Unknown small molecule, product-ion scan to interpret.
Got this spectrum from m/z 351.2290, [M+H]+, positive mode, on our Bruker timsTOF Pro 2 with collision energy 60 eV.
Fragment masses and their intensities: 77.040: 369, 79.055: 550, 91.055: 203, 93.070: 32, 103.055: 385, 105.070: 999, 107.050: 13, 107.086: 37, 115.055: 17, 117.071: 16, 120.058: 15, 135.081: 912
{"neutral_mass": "350.2206", "precursor_ion": "C19H31N2O4+", "fragments": "135.081 C9H11O+, 105.070 C8H9+, 79.055 C6H7+", "diagnostic_ions": "91.055 = benzyl/tropylium, 77.040 = phenyl", "formula": "C19H30N2O4", "rdbe": "6", "groups": "amide; alcohol; methoxy; tertiary amine; benzene ring; piperidine", "smiles": "CCOCc1cc(CN2CCCC(O)(CC(=O)NC)C2)ccc1OC", "name": "2-(1-{[3-(ethoxymethyl)-4-methoxyphenyl]methyl}-3-hydroxypiperidin-3-yl)-N-methylacetamide"}
